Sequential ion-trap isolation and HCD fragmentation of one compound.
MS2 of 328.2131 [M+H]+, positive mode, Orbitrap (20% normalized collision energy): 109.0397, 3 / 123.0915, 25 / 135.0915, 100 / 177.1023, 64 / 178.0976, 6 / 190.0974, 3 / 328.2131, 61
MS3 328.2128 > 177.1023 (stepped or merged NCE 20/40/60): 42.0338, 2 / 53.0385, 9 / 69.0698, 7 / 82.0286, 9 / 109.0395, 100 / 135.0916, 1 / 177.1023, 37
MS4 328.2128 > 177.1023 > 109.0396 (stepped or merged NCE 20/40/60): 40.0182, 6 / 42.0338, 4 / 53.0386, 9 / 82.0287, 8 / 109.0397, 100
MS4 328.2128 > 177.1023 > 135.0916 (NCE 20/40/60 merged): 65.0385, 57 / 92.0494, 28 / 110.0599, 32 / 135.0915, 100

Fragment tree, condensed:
C18H26N5O+ -(C8H13N3)-> C10H13N2O+ -(C5H8)-> C5H5N2O+
C18H26N5O+ -(C8H13N3)-> C10H13N2O+ -(C2H2O)-> C8H11N2+
- MolecularFormula: C18H25N5O
- Annotation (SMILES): Cc1c(C(=O)NCc2ncccc2N(C)C)cnn1C1CCCC1
